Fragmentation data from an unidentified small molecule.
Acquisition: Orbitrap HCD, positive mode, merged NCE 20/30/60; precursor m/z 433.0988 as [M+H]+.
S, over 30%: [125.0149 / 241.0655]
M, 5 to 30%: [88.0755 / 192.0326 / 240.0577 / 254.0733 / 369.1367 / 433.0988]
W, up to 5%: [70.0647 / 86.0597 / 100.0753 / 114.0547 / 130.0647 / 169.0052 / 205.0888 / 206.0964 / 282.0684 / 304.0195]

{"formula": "C21H21ClN2O4S", "smiles": "O=C(CS(=O)(=O)c1cn(Cc2ccc(Cl)cc2)c2ccccc12)N1CCOCC1"}
